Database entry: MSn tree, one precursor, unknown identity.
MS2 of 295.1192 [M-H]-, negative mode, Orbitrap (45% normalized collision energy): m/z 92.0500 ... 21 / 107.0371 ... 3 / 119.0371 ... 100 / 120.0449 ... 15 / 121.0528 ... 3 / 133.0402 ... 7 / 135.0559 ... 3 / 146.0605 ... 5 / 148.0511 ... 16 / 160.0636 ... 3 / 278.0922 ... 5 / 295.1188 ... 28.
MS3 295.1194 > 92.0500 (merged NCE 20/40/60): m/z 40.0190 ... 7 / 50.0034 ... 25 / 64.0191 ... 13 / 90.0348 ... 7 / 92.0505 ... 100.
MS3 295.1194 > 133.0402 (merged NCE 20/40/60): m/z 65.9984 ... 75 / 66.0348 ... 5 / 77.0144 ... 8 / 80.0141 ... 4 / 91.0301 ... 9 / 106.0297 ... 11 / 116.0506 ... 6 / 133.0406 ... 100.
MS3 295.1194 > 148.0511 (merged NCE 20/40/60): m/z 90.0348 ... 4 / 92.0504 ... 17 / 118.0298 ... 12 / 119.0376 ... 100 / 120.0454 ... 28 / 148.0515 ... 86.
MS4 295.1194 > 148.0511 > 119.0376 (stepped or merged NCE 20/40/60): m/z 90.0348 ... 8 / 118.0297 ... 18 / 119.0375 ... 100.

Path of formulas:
C16H15N4O2- -(C10H9N3O2)-> C6H6N-
C16H15N4O2- -(C9H10N2O)-> C7H5N2O-
C16H15N4O2- -(C9H9NO)-> C7H6N3O- -(HN2)-> C7H5NO-
Q: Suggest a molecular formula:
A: C16H16N4O2
Q: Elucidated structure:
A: Cc1cc(N=Nc2ccc3c(c2)CCC(=O)N3)c(N)cc1O
